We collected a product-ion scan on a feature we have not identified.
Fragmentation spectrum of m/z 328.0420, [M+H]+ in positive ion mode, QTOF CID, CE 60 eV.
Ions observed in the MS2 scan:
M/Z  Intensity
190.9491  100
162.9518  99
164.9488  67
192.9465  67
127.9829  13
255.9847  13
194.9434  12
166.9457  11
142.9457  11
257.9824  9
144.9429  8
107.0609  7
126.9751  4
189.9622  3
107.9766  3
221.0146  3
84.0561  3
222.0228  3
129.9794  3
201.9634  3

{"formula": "C14H12Cl2FN3O", "smiles": "c1(C(=O)Nc2nccn2CC2CC2)cc(F)c(Cl)cc1Cl"}
